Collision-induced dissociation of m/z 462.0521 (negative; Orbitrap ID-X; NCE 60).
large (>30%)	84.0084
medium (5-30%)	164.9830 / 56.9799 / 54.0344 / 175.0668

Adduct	[M+Cl]-
Formula	C21H18FN3O2S2
Fragments	164.9830 C8H5S2-, 84.0084 C3H2NO2-
Smiles	Cn1nc(-c2ccc(F)cc2)cc1C(=O)NCC(O)c1ccc(-c2cccs2)s1
